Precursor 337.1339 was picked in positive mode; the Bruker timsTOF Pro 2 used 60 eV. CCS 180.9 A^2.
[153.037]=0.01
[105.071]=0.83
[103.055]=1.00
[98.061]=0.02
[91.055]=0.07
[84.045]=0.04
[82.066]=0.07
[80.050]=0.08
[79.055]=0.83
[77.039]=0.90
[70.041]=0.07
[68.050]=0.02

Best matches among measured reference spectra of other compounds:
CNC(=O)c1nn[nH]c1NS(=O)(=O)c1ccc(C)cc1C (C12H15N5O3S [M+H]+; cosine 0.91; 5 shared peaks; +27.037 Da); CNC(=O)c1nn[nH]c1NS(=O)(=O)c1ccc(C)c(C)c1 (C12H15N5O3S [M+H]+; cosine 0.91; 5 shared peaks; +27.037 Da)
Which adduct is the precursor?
[M+H]+
Formulas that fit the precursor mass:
C15H17F5N2O (+1.5 ppm), C15H20N4O3S (+3.0 ppm), C8H20F3N6O3P (-6.1 ppm), C10H24ClF2N4O2P (-8.1 ppm), C13H25ClF3O2P (+10.0 ppm); 63 CHNOPSFCl formulas within 10 ppm
What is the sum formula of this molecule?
C15H20N4O3S
What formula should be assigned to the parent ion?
C15H21N4O3S+
What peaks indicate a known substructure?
91.055 = benzyl/tropylium; 77.039 = phenyl
Functional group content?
alcohol, sulfonamide, benzene ring, pyrrolidine
Assigned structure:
CCc1cccc(S(=O)(=O)N2CCC(O)(Cn3ccnn3)C2)c1
